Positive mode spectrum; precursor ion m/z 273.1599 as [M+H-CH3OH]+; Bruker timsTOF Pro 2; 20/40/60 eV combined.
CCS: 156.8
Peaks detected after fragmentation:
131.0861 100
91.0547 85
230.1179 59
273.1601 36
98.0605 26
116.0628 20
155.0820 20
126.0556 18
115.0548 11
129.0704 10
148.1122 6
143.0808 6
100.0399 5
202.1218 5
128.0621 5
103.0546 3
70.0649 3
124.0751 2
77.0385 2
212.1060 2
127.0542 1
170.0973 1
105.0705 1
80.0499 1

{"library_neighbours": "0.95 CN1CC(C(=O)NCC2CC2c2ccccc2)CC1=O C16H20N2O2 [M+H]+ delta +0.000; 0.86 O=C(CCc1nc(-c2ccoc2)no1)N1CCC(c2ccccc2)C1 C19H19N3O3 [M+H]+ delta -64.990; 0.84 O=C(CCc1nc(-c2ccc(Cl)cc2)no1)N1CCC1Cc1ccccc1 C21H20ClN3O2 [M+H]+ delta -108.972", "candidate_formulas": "C17H24N2O3 (+0.5 ppm), C15H26F2N2S (+1.2 ppm), C11H25N6O2P (+3.9 ppm), C15H21FN6 (-7.7 ppm); 15 CHNOPSFCl formulas within 10 ppm", "formula": "C17H24N2O3", "fragments": "230.1179 C14H16NO2+; 155.0820 C7H11N2O2+; 131.0861 C10H11+; 129.0704 C10H9+; 126.0556 C6H8NO2+; 116.0628 C9H8+; 115.0548 C9H7+; 91.0547 C7H7+", "groups": "amide; methoxy; benzene ring", "smiles": "COc1ccc(C2(C(=O)NCCNC(C)=O)CCCC2)cc1", "name": "N-(2-{[1-(4-methoxyphenyl)cyclopentyl]formamido}ethyl)acetamide"}
